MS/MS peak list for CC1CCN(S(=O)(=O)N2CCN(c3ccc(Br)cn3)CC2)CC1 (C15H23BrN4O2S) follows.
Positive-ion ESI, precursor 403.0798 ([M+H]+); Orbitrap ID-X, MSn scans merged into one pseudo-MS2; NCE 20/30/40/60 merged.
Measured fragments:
major [>30%] at m/z 56.0495 [C3H6N+]; 172.9711 [C5H6BrN2+]; 196.9709 [C7H6BrN2+]; 240.0131 [C9H11BrN3+]; 303.9752 [C9H11BrN3O2S+]; 403.0799 [C15H24BrN4O2S+].
moderate [5-30%] at m/z 68.0495 [C4H6N+]; 94.0526 [C5H6N2+]; 118.0525 [C7H6N2+]; 173.9550; 184.9710 [C6H6BrN2+]; 213.0023 [C8H10BrN2+].
